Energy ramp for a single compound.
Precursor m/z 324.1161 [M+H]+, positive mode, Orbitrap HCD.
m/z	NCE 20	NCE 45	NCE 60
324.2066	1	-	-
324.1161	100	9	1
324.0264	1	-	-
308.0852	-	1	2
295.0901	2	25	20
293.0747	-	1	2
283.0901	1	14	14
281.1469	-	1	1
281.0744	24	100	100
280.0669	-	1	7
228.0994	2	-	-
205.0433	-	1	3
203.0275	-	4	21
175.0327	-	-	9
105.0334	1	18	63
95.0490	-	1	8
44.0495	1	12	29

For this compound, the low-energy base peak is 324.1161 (C18H18N3OS+) and the high-energy base peak is 281.0744 (C16H13N2OS+).
{"fragments": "295.0901 C17H15N2OS+, 283.0901 C16H15N2OS+, 281.0744 C16H13N2OS+, 203.0275 C10H7N2OS+, 105.0334 C7H5O+, 44.0495 C2H6N+", "formula": "C18H17N3OS", "smiles": "CN1CCc2nc(SCC(=O)c3ccccc3)c(C#N)cc2C1", "name": "6-methyl-2-[(2-oxo-2-phenylethyl)sulfanyl]-5,6,7,8-tetrahydro[1,6]naphthyridine-3-carbonitrile"}
